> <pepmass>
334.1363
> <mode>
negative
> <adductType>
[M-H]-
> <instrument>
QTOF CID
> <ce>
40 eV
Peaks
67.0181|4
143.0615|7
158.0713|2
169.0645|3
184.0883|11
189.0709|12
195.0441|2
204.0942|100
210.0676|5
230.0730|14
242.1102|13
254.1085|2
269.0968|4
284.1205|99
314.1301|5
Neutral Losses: FH (hydrogen fluoride) to 314.1301
Formula: C17H19F2N3O2
Smiles: Cc1cc(C)n(-c2ccc(NC(=O)C3(F)CCOCC3)cc2F)n1
